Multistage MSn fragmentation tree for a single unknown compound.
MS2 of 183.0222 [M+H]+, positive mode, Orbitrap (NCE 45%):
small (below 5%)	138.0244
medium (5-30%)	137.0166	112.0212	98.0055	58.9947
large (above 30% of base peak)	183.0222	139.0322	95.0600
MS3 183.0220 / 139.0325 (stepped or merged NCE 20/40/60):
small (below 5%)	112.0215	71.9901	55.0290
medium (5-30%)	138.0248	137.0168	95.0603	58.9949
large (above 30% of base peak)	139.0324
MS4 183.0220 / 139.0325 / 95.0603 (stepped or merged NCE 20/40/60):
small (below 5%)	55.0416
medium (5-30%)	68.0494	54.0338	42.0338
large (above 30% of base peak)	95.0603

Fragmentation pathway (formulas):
C7H7N2O2S+, minus CO2 gives C6H7N2S+, minus CS gives C5H7N2+
formula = C7H6N2O2S
class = Imidazothiazoles
smiles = O=C(O)c1c(C)nc2sccn12
